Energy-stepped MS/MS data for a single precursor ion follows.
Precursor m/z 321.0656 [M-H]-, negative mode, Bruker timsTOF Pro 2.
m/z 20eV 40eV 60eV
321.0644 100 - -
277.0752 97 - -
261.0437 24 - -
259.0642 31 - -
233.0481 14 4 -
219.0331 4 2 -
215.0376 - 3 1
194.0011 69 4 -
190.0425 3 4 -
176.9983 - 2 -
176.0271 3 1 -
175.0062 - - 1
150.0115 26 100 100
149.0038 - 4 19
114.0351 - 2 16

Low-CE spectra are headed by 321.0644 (C15H14ClN2O4-); high-CE spectra are headed by 150.0115 (C8H5ClN-).
{"fragments": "277.0752 C14H14ClN2O2-; 261.0437 C13H10ClN2O2-; 259.0642 C14H12ClN2O-; 233.0481 C12H10ClN2O-; 150.0115 C8H5ClN-; 149.0038 C8H4ClN-; 114.0351 C8H4N-", "formula": "C15H15ClN2O4", "name": "2-[4-(5-chloro-1H-indole-2-carbonyl)morpholin-2-yl]acetic acid", "smiles": "O=C(O)CC1CN(C(=O)c2cc3cc(Cl)ccc3[nH]2)CCO1"}
